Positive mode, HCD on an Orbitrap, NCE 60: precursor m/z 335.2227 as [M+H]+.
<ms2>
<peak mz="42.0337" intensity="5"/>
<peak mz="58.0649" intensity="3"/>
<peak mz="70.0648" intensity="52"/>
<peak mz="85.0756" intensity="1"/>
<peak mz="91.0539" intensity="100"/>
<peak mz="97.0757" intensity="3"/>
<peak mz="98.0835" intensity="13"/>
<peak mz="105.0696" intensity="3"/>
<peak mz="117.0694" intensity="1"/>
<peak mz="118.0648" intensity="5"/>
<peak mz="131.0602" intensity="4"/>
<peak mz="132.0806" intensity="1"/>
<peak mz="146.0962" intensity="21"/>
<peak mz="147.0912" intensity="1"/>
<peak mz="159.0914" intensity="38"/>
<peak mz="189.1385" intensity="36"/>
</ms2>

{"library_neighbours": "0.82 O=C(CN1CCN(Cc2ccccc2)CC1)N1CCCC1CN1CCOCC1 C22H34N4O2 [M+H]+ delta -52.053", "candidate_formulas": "C21H26N4 (-1.0 ppm), C18H35FS2 (-3.0 ppm), C18H27FN4O (-4.4 ppm); 10 CHNOPSFCl formulas within 5 ppm", "formula": "C21H26N4", "groups": "tertiary amine; benzene ring; piperazine; imidazole", "smiles": "CCn1c(CN2CCN(Cc3ccccc3)CC2)nc2ccccc21"}
